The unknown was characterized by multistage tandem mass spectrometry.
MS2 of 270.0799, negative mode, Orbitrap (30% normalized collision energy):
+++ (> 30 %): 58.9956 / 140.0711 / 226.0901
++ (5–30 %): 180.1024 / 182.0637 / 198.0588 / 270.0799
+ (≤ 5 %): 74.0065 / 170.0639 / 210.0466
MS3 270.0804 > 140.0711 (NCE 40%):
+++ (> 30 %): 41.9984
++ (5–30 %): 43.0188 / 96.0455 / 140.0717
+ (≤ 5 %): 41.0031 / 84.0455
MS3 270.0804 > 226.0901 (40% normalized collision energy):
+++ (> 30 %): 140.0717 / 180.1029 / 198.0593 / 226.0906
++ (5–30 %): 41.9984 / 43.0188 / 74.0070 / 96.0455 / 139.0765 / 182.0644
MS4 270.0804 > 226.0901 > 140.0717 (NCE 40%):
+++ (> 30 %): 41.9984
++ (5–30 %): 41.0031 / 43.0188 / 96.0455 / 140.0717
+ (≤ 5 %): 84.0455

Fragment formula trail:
C12H16NO4S- -(C5H6O2S)-> C7H10NO2-
C12H16NO4S- -(CO2)-> C11H16NO2S- -(C4H6S)-> C7H10NO2-
PRECURSOR_TYPE:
[M-H]-
Formula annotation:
C12H17NO4S
Which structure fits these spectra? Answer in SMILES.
O=C(O)C1CC(NC(=O)C2CC3CCC2O3)CS1
